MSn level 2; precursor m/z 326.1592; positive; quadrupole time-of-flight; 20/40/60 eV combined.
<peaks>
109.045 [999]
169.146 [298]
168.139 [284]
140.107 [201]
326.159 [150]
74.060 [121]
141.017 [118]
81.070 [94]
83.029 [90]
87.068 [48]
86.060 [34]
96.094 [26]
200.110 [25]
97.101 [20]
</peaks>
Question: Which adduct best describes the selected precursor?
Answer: [M+H]+
Question: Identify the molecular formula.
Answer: C17H24FNO2S
Question: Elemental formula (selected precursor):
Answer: C17H25FNO2S+
Question: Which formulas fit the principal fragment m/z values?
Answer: 169.146 C10H19NO+; 168.139 C10H18NO+; 140.107 C8H14NO+; 109.045 C7H6F+; 74.060 C3H8NO+
Question: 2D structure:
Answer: CC(C(=O)NCC1CCCCC1)S(=O)Cc1ccccc1F
